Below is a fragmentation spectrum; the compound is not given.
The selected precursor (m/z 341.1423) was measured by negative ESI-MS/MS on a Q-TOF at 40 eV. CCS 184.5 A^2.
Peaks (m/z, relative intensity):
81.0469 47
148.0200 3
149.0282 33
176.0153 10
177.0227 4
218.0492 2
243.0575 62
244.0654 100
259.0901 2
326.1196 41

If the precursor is [M-H]-, then M = 341.1423 + 1.0073 = 342.1496 Da.
Of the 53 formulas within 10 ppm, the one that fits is C18H19FN4O2 (+1.1 ppm, RDBE 11).
Explained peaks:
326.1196 C17H15FN4O2-, loss of a methyl radical (CH3)
244.0654 C13H9FN2O2-, loss of C5H9N2
243.0575 C13H8FN2O2-, loss of C5H10N2
176.0153 C9H3FNO2-, loss of C9H15N3
The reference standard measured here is 7-fluoro-4-methoxy-2-[3-(4-methyl-1H-pyrazol-1-yl)pyrrolidine-1-carbonyl]-1H-indole, C18H19FN4O2, COc1ccc(F)c2[nH]c(C(=O)N3CCC(n4cc(C)cn4)C3)cc12.
